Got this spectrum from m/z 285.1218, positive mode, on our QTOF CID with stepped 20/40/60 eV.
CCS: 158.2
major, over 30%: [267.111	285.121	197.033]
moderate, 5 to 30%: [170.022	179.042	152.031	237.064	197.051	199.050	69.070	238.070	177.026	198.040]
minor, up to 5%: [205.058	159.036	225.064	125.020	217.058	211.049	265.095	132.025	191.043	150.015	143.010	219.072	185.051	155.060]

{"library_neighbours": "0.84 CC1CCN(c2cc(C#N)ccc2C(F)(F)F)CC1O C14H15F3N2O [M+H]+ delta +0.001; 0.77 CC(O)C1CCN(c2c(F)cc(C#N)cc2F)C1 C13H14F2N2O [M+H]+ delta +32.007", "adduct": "[M+H]+", "candidate_formulas": "C11H16F4N2O2 (-0.9 ppm), C10H17N6O2P (-1.9 ppm), C14H15F3N2O (+3.1 ppm), C10H22FN2O2PS (+7.6 ppm); 32 CHNOPSFCl formulas within 10 ppm", "formula": "C14H15F3N2O", "fragments": "267.111 C14H14F3N2+, 238.070 C12H9F3N2+, 237.064 C12H8F3N2+, 199.050 C9H6F3N2+, 197.051 C12H6FN2+, 197.033 C9H4F3N2+, 170.022 C8H3F3N+, 69.070 C5H9+", "neutral_losses": "H2O (water) to 267.111", "smiles": "CC(O)C1CCN(c2cc(C#N)ccc2C(F)(F)F)C1"}
